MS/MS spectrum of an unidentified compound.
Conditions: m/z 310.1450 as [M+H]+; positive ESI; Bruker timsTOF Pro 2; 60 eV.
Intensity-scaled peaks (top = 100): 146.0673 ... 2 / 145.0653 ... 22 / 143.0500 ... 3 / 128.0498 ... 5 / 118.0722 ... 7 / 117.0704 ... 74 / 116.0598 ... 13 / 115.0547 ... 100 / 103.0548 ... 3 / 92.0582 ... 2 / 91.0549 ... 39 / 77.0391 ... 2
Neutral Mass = 309.1365
Diagnostic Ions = 91.0549 = benzyl/tropylium, 77.0391 = phenyl
Formula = C19H19NO3
Groups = carboxylic acid; amide; benzene ring
Smiles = CC(C(=O)O)c1cccc(NC(=O)c2cccc3c2CCC3)c1
Name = 2-[3-(2,3-dihydro-1H-indene-4-amido)phenyl]propanoic acid
